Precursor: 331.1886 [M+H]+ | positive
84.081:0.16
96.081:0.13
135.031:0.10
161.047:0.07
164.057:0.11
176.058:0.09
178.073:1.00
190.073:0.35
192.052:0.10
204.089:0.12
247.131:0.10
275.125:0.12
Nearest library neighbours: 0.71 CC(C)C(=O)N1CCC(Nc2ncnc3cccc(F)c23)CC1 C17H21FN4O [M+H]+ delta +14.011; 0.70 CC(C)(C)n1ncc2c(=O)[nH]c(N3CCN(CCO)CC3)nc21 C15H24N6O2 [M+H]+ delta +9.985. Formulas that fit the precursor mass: C16H22N6O2 (+2.7 ppm), C15H27ClN4O2 (-2.8 ppm), C18H28F2OS (-4.8 ppm), C13H26N6O2S (-7.5 ppm); 37 CHNOPSFCl formulas within 10 ppm. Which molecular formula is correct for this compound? C16H22N6O2. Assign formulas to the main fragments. 275.125 C12H15N6O2+; 204.089 C9H10N5O+; 192.052 C7H6N5O2+; 190.073 C8H8N5O+; 178.073 C7H8N5O+; 164.057 C6H6N5O+; 96.081 C6H10N+; 84.081 C5H10N+. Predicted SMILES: CC(C)(C)n1ncc2c(=O)[nH]c(N3CCN(C4CC4)C(=O)C3)nc21. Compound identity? 4-{1-tert-butyl-4-oxo-1H,4H,5H-pyrazolo[3,4-d]pyrimidin-6-yl}-1-cyclopropylpiperazin-2-one. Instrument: Bruker timsTOF Pro 2. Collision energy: 40 eV. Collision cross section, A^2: 184.7.
